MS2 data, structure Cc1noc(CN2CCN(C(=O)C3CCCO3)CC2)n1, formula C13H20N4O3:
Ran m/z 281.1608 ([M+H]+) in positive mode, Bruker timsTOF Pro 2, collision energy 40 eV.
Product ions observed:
+++ >30%: 71.050 99.092 197.129 | ++ 5-30%: 70.066 98.084 101.108 142.087 154.087 168.102 169.134 | + <5%: 84.068 98.061
Ion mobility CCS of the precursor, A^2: 167.5
